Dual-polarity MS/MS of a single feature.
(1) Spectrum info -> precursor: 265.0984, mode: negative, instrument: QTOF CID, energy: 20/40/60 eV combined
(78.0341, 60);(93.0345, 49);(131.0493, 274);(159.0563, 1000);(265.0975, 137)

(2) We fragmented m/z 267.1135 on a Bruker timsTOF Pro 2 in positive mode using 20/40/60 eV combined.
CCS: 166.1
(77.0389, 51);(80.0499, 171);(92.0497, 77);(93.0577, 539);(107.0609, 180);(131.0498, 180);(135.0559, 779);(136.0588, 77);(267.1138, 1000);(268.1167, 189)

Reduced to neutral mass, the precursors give 266.1057 from 265.0984 as [M-H]-; 266.1062 from 267.1135 as [M+H]+.
formula: C16H14N2O2
fragments: from the [M-H]- precursor, 131.0493 C9H7O-; 78.0341 C5H4N-
name: 2-(1-benzofuran-2-yl)-N-[(pyridin-4-yl)methyl]acetamide
smiles: O=C(Cc1cc2ccccc2o1)NCc1ccncc1
